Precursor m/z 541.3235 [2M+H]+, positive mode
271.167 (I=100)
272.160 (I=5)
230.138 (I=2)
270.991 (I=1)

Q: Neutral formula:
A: C13H22N2O4
Q: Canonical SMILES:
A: COCC1CC(OC)CN1C(=O)C1CN(C(C)=O)C1
Q: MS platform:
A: Bruker timsTOF Pro 2
Q: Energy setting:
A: 20 eV
Q: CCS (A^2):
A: 245.0
